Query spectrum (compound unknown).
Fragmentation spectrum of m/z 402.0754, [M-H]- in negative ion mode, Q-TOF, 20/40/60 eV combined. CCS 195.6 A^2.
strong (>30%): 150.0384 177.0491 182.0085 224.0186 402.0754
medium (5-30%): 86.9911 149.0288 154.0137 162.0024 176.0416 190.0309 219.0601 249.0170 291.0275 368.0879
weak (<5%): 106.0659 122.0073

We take [M-H]-, so the intact neutral weighs 402.0754 + 1.0073 = 403.0827 Da.
Of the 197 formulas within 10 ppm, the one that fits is C19H18FN3O2S2 (+0.6 ppm, RDBE 12).
Top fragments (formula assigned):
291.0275 C13H11N2O2S2-, loss of C6H6FN
219.0601 C11H11N2OS-, loss of C8H6FNOS
182.0085 C8H5FNOS-, loss of C11H12N2OS
177.0491 C9H9N2S-, loss of C10H8FNO2S
176.0416 C9H8N2S-, loss of C10H9FNO2S
162.0024 C8H4NOS-, loss of C11H13FN2OS
154.0137 C7H5FNS-, loss of C12H12N2O2S
150.0384 C8H8NS-, loss of C11H9FN2O2S
86.9911 C3H3OS-, loss of C16H14FN3OS
Result: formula C19H18FN3O2S2, SMILES O=C(CSCc1nc2sc3c(c2c(=O)[nH]1)CCCC3)Nc1ccc(F)cc1
